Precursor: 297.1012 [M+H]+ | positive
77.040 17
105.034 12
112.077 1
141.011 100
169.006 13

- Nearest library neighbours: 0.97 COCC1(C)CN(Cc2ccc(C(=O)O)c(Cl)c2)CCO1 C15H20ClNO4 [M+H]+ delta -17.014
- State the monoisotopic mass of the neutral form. 296.0928
- Write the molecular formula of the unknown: C14H17ClN2O3
- Report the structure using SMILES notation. CC1(C)C(=O)NCCN1Cc1ccc(C(=O)O)c(Cl)c1
- Which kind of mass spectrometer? Bruker timsTOF Pro 2
- Collision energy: 60 eV
- CCS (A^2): 171.9
